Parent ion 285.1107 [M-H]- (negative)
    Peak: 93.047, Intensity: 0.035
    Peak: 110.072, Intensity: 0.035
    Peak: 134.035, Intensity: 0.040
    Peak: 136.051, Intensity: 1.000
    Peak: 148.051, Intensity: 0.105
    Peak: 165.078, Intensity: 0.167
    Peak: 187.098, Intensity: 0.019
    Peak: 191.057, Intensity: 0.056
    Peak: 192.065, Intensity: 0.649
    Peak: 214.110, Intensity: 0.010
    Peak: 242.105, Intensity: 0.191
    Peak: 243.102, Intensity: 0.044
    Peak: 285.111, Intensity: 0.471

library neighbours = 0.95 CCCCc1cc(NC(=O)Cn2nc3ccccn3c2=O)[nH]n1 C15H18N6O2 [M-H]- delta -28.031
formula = C13H14N6O2
smiles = CCc1cc(NC(=O)Cn2nc3ccccn3c2=O)[nH]n1
instrument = Bruker timsTOF Pro 2
collision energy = 20 eV
ccs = 171.5
